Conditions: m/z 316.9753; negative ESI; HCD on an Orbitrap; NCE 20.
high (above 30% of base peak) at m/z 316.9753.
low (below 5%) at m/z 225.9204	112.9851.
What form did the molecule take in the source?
[M-H]-
Molecular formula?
C14H11BrN2S
Product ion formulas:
225.9204 C7H3BrN2S-
Propose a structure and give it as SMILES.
S=c1[nH]c2cc(Br)ccc2n1Cc1ccccc1
